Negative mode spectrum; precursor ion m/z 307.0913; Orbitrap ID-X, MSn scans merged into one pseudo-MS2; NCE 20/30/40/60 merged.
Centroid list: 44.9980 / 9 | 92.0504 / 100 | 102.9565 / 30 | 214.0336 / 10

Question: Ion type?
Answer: [M-H]-
Question: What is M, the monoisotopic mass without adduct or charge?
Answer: 308.0983
Question: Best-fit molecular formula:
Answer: C18H16N2OS
Question: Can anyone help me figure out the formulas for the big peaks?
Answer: 214.0336 C12H8NOS-; 92.0504 C6H6N-
Question: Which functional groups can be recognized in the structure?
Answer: urea; benzene ring; thiophene
Question: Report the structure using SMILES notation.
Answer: O=C(NCc1ccccc1-c1ccsc1)Nc1ccccc1
Question: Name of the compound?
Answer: 1-phenyl-3-(2-(thiophen-3-yl)benzyl)urea
